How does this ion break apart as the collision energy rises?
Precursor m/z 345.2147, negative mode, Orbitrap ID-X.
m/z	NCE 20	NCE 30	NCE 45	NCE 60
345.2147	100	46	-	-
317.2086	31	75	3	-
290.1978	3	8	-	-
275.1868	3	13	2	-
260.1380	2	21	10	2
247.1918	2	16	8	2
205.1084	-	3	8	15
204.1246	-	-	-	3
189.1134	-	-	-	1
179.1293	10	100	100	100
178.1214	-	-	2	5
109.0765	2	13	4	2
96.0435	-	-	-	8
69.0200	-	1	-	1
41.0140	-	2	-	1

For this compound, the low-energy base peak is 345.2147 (C16H25N8O-) and the high-energy base peak is 179.1293 (C9H15N4-).
- What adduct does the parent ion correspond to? [M-H]-
- Fragment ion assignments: 275.1868 C15H23N4O-, 247.1918 C14H23N4-, 205.1084 C10H13N4O-, 179.1293 C9H15N4-
- Suggest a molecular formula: C16H26N8O
- Putative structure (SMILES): CCC(C)C(C(=O)Nc1n[nH]c(CCC2CCCC2)n1)n1cnnn1
